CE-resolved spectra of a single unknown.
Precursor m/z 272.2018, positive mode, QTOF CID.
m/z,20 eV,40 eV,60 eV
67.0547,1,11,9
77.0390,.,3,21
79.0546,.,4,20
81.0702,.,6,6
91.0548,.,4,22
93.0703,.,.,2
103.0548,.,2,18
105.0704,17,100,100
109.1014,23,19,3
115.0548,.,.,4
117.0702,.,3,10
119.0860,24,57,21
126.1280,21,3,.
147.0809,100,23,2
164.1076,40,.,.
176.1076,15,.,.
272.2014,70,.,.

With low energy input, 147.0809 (C10H11O+) is the prominent product ion; with high energy input, 105.0704 (C8H9+) is.
Ion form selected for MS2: [M+H-H2O]+. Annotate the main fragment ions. 176.1076 C11H14NO+, 164.1076 C10H14NO+, 147.0809 C10H11O+, 126.1280 C8H16N+, 119.0860 C9H11+, 117.0702 C9H9+, 109.1014 C8H13+, 105.0704 C8H9+. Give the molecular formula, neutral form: C18H27NO2. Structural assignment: Cc1ccc(CCC(=O)NCC2(C)CCCCC2O)cc1.
